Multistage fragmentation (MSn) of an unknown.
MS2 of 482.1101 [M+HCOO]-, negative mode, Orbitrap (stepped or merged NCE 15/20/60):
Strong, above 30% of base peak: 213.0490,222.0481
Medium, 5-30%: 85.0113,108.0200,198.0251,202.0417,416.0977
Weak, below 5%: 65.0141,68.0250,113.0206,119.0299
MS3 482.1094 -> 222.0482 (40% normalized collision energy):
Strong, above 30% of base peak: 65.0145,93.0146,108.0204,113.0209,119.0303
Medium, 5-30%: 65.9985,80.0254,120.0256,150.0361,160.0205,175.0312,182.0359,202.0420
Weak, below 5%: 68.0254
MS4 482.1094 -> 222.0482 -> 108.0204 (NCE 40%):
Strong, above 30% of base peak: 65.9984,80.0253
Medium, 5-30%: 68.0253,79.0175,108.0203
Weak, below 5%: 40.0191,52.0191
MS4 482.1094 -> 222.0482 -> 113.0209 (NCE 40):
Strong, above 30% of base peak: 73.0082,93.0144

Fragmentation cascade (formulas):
C23H18F2N5O3S- -(C13H12N2O2S)-> C10H6F2N3O- -(C6H4F2)-> C4H2N3O-
C23H18F2N5O3S- -(C13H12N2O2S)-> C10H6F2N3O- -(C4H3N3O)-> C6H3F2-
FORMULA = C22H17F2N5OS
NAME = Ravuconazole
SMILES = CC(c1nc(-c2ccc(C#N)cc2)cs1)C(O)(Cn1cncn1)c1ccc(F)cc1F
